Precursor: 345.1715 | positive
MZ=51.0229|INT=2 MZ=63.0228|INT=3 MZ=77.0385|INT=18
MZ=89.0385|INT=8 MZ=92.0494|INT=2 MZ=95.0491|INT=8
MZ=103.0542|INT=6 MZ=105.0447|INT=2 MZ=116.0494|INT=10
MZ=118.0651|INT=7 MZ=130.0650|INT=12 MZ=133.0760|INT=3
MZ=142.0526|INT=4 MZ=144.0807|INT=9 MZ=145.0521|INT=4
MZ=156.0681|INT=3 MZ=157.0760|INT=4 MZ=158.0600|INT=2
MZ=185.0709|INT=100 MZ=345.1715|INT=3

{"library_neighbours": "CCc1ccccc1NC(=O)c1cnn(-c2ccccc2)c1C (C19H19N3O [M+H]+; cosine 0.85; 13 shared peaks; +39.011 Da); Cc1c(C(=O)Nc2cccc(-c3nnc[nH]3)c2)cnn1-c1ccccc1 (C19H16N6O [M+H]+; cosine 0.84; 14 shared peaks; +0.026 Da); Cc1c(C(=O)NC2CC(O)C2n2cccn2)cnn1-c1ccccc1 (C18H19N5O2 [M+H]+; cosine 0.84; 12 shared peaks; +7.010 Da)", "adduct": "[M+H]+", "neutral_mass": "344.1637", "formula": "C21H20N4O", "groups": "amide, benzene ring, indole, pyrazole", "smiles": "Cc1cnn(-c2ccccc2)c1C(=O)NCCc1c[nH]c2ccccc12", "instrument": "Orbitrap ID-X, MSn scans merged into one pseudo-MS2", "collision_energy": "merged NCE 20/30/40/60"}
